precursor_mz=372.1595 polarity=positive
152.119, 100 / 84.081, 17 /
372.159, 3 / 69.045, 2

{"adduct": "[M+H]+", "neutral_mass": "371.1513", "candidate_formulas": "C13H26FN3O6S (-1.1 ppm), C19H22ClN5O (+2.5 ppm), C11H26ClN7O3S (+4.3 ppm), C18H26ClNO5 (+6.1 ppm); 76 CHNOPSFCl formulas within 10 ppm", "formula": "C19H22ClN5O", "groups": "urea, benzene ring, indole, piperidine, imidazole, aryl chloride", "name": "N-[2-(5-chloro-1H-indol-3-yl)ethyl]-2-(1H-imidazol-2-yl)piperidine-1-carboxamide", "smiles": "O=C(NCCc1c[nH]c2ccc(Cl)cc12)N1CCCCC1c1ncc[nH]1", "instrument": "Bruker timsTOF Pro 2", "collision_energy": "20 eV", "ccs": "180.8"}
